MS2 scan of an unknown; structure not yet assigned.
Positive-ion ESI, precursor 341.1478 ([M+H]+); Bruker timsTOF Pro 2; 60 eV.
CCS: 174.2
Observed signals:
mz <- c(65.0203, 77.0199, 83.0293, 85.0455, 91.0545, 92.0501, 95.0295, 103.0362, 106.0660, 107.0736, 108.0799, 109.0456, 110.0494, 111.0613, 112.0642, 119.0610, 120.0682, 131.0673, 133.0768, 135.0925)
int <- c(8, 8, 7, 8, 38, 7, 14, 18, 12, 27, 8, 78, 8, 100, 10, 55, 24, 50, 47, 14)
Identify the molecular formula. C17H19F3N2O2. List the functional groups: amide, lactam, benzene ring, trifluoromethyl. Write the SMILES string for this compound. CN1C(=O)CN(C(=O)C2CCCC(C(F)(F)F)C2)c2ccccc21. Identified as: 1-methyl-4-[3-(trifluoromethyl)cyclohexanecarbonyl]-1,2,3,4-tetrahydroquinoxalin-2-one.
